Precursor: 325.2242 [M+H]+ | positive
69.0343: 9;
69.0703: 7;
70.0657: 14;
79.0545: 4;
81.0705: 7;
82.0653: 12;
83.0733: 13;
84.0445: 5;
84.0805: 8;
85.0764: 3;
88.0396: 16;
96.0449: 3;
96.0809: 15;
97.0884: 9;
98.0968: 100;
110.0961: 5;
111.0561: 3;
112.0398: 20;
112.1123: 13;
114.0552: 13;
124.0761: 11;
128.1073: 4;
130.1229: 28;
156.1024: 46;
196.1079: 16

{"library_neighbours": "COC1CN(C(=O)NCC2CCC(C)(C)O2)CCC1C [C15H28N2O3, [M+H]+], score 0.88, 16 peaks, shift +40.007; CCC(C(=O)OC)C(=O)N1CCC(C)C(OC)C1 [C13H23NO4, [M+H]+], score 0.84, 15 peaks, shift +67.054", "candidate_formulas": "C13H29FN4O4 (-1.1 ppm), C16H28N4O3 (+2.4 ppm), C14H33N2O4P (-2.7 ppm), C16H28F4N2 (-6.0 ppm), C11H26F2N8O (-8.8 ppm); 17 CHNOPSFCl formulas within 10 ppm", "formula": "C16H28N4O3", "fragments": "196.1079 C9H14N3O2+; 156.1024 C8H14NO2+; 130.1229 C7H16NO+; 112.0398 C5H6NO2+; 98.0968 C6H12N+", "smiles": "C(CCc1nc(C(C)C)no1)NC(=O)N1CCC(C)C(OC)C1", "instrument": "Bruker timsTOF Pro 2", "collision_energy": "40 eV", "ccs": "178.5"}
